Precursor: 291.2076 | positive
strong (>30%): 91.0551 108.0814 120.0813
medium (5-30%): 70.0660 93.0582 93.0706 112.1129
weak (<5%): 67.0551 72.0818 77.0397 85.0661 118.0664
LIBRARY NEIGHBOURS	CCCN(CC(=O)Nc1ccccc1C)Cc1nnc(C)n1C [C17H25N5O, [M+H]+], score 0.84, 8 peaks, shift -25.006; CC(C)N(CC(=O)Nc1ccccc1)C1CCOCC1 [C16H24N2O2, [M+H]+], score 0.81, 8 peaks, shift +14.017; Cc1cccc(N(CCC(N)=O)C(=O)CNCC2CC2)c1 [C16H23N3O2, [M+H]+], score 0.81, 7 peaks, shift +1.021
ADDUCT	[M+H]+
FORMULA	C17H26N2O2
DIAGNOSTIC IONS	77.0397 = phenyl
NAME	N-(4-methylphenyl)-2-[(oxan-4-yl)(propan-2-yl)amino]acetamide
SMILES	Cc1ccc(NC(=O)CN(C(C)C)C2CCOCC2)cc1
INSTRUMENT	Bruker timsTOF Pro 2
COLLISION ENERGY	60 eV
CCS	173.2
